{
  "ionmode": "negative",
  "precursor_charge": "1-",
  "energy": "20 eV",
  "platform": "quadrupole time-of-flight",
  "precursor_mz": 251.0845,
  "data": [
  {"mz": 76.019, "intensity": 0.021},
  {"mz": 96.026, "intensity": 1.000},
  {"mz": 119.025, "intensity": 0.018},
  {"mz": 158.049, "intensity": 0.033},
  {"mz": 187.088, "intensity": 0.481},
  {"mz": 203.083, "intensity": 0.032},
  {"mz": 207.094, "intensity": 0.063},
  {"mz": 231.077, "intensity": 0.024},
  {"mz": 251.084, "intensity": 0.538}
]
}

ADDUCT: [M-H]-
FORMULA: C12H13FN2O3
SMILES: O=C(NC1(C(=O)O)CCCC1)c1ccncc1F
